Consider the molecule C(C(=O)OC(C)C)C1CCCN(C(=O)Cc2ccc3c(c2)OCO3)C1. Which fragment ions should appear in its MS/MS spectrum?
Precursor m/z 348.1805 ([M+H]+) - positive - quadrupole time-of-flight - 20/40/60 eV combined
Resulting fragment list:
- MAJOR (> 30 %): 126.092 [C7H12NO+]	135.045 [C8H7O2+]	306.135 [C16H20NO5+]	348.182 [C19H26NO5+]
- MODERATE (5–30 %): 144.103 [C7H14NO2+]	186.150 [C10H20NO2+]
- MINOR (≤ 5 %): 77.039 [C6H5+]	105.033 [C7H5O+]	83.049 [C5H7O+]	108.081 [C7H10N+]	79.054 [C6H7+]	288.123 [C16H18NO4+]	109.065 [C7H9O+]
CCS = 182.1
